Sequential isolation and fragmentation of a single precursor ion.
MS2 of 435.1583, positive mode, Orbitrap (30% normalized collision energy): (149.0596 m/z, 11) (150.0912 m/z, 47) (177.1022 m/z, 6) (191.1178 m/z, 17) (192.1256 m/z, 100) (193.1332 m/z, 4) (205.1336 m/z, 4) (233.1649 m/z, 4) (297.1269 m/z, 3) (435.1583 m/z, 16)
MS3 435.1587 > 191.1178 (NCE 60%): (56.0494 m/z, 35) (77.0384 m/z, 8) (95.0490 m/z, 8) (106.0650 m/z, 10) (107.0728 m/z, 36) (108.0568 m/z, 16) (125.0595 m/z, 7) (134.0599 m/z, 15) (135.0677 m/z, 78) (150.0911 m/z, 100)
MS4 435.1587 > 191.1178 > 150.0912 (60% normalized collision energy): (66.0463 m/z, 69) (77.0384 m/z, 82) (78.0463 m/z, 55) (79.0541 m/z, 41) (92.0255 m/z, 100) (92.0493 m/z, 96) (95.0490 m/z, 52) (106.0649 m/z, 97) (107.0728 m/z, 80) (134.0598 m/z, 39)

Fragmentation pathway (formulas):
C21H27N2O6S+ -(C10H12O5S)-> C11H15N2O+ -(C2H3N)-> C9H12NO+
Question: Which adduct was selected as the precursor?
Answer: [M+H]+
Question: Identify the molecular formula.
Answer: C21H26N2O6S
Question: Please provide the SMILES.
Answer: COc1cccc(N2CCN(S(=O)(=O)CCCOc3ccc4c(c3)OCO4)CC2)c1
